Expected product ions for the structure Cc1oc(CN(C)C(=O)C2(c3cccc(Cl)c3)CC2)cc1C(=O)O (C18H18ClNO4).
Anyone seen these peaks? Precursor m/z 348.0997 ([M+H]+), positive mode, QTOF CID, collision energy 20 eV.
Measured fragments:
MAJOR | 139.0400 [C7H7O3+],151.0318 [C9H8Cl+],179.0271 [C10H8ClO+]
MODERATE | 210.0692 [C11H13ClNO+],222.0694 [C12H13ClNO+]
MINOR | 121.0290 [C7H5O2+]
CCS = 181.8
